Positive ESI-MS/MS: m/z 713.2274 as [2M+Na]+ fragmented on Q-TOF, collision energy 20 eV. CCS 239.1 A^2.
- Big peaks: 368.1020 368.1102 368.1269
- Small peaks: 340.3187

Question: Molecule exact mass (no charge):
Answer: 345.1188
Question: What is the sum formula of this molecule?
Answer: C16H18F3NO4
Question: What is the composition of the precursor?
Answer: C32H36F6N2NaO8+
